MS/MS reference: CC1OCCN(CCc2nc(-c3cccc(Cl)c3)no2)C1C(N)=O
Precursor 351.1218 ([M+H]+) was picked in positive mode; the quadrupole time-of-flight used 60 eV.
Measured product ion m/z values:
strong (>30%): 100.0764
medium (5-30%): 112.0764 82.0661
weak (<5%): 72.0819
CCS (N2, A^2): 179.5
